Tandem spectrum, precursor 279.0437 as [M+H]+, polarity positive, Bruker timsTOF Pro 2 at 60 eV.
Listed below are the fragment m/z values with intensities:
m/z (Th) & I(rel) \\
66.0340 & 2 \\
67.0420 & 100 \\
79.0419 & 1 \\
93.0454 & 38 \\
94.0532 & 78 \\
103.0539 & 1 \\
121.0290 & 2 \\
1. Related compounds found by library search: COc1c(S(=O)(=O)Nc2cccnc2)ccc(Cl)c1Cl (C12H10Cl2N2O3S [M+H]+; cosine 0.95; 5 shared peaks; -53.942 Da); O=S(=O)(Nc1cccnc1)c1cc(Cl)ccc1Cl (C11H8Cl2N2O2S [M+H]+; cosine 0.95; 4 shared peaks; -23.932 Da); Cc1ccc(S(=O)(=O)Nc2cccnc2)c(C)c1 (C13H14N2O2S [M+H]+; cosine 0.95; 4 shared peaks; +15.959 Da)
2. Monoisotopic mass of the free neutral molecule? 278.0361
3. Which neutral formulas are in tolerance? C12H10N2O4S (+1.1 ppm), C7H13F3N2O2S2 (-2.3 ppm), C11H12ClFO5 (+2.5 ppm); 58 CHNOPSFCl formulas within 10 ppm
4. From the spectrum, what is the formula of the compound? C12H10N2O4S
5. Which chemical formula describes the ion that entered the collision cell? C12H11N2O4S+
6. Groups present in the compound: sulfonamide, benzene ring, pyridine
7. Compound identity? N-(pyridin-3-yl)-1,3-dioxaindane-5-sulfonamide
8. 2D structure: O=S(=O)(Nc1cccnc1)c1ccc2c(c1)OCO2
